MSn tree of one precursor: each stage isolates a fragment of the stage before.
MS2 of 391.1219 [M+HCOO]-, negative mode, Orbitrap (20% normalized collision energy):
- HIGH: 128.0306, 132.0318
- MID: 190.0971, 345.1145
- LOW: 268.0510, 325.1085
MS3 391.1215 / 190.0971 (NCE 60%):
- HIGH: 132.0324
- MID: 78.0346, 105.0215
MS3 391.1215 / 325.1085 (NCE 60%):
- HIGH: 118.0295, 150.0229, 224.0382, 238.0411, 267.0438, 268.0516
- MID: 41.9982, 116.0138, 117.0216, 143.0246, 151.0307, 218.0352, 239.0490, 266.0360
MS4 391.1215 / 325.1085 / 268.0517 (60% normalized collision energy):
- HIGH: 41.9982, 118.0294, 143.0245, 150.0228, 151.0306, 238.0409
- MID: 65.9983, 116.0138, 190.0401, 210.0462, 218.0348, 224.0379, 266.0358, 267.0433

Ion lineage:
C18H17F2N4O4-, minus C8H5F2NO3 gives C10H12N3O-
C18H17F2N4O4-, minus CH3FO2 gives C17H14FN4O2-
Anyone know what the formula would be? C17H16F2N4O2. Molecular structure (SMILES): CN(C)Cc1noc2ccc(NC(=O)Nc3c(F)cccc3F)cc12.
